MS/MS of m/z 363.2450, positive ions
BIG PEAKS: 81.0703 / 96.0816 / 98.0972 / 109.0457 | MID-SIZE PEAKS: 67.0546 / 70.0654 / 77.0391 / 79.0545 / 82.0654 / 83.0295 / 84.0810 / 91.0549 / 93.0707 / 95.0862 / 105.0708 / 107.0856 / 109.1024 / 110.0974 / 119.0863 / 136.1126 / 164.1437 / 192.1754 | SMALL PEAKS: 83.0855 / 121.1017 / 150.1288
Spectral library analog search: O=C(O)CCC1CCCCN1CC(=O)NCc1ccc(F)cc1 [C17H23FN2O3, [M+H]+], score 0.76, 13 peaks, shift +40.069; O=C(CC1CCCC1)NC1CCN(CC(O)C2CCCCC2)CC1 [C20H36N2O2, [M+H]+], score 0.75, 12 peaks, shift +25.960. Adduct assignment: [M+H]+. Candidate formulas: C23H35ClO (+0.2 ppm), C14H31FN8S (+0.2 ppm), C21H31FN2O2 (+2.1 ppm), C24H30N2O (+5.3 ppm); 23 CHNOPSFCl formulas within 10 ppm. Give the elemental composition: C21H31FN2O2. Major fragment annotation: 109.0457 C7H6F+; 98.0972 C6H12N+; 96.0816 C6H10N+; 95.0862 C7H11+; 81.0703 C6H9+. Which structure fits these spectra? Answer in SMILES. CC1CCC(O)C(C2CCCCN2CC(=O)NCc2ccccc2F)C1. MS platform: Bruker timsTOF Pro 2. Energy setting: 60 eV. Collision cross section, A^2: 190.0.
